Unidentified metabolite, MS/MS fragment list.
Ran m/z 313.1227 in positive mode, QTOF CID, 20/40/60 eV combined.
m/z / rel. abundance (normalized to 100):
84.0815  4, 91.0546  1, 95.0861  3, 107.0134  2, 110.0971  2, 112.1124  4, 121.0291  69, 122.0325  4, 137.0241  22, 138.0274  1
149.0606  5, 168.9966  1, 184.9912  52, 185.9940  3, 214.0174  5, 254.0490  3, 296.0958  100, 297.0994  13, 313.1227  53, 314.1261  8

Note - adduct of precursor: [M+H]+
Note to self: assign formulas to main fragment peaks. 296.0958 C14H18NO4S+; 184.9912 C7H5O4S+; 121.0291 C7H5O2+
What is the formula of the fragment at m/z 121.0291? C7H5O2+
Identify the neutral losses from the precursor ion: H3N (ammonia) to 296.0958
Neutral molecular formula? C14H20N2O4S
In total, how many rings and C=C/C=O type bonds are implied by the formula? 6
Functional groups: primary amine; sulfonamide; benzene ring; piperidine
Structure, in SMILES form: CC(N)C1CCCCN1S(=O)(=O)c1ccc2c(c1)OCO2
